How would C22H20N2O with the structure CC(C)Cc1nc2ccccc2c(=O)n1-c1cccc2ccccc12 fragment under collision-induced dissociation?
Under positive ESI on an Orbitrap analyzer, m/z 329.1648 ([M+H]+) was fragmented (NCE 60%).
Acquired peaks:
(120.044 221),
(154.065 909),
(168.081 733),
(210.128 1000),
(271.087 340) (C18H11N2O+),
(285.102 214) (C19H13N2O+),
(287.118 272) (C19H15N2O+),
(329.164 279) (C22H21N2O+)
